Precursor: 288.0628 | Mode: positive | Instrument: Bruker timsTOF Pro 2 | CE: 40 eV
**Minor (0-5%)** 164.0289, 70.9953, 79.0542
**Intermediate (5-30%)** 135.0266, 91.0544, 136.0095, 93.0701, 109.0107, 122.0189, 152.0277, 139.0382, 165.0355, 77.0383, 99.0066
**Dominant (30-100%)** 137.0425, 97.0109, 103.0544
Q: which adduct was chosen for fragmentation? [M+H]+
Mass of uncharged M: 287.0551
MolecularFormula: C14H13N3S2
Present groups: aniline nitrogen, thiophene, pyrimidine
Structure, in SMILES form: c1csc(C(Nc2ncnc3sccc23)C2CC2)c1
